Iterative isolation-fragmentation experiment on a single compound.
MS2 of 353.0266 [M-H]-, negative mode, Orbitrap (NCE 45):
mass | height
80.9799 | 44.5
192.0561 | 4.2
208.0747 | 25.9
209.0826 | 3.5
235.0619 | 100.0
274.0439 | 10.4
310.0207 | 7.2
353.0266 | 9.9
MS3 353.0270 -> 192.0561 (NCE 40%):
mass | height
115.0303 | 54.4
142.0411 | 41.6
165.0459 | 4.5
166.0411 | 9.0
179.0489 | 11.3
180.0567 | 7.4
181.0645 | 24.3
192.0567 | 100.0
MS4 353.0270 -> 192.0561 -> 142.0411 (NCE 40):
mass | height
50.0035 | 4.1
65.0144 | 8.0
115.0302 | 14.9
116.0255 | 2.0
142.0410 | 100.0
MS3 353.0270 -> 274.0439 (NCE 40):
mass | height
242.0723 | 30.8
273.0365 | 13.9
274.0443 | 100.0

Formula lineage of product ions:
C17H10ClN4OS- -(C5H4ClNOS)-> C12H6N3- -(C4H2)-> C8H4N3-
FORMULA: C17H11ClN4OS
SMILES: O=C(Nc1ccc(-c2nc3ccncc3[nH]2)cc1)c1csc(Cl)c1
